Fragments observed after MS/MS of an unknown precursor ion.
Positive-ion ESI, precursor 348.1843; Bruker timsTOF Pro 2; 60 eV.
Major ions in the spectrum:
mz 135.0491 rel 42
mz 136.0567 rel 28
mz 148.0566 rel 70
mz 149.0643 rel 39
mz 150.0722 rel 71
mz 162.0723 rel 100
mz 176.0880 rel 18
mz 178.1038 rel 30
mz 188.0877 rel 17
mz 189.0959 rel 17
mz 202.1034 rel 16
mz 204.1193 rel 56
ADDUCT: [M+H]+
NEUTRAL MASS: 347.1758
PRECURSOR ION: C17H23FN5O2+
FRAGMENTS: 162.0723 C10H9FN+; 150.0722 C9H9FN+; 148.0566 C9H7FN+
FORMULA: C17H22FN5O2
RDBE: 9
GROUPS: alcohol, aniline nitrogen, urea, benzene ring, piperidine, pyrazole, aryl fluoride
SMILES: CC(NC(=O)Nc1cn[nH]c1)c1cc(F)ccc1N1CCC(O)CC1
